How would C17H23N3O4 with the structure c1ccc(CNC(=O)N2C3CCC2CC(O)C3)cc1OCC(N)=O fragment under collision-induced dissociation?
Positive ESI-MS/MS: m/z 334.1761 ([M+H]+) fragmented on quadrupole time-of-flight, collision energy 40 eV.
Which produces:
(128.107,100) (93.070,35) (164.071,20) (84.081,13) (110.097,11) (107.050,11) (91.055,9) (77.039,8) (67.054,3) (82.065,3) (154.086,2) (136.076,2) (111.081,2)
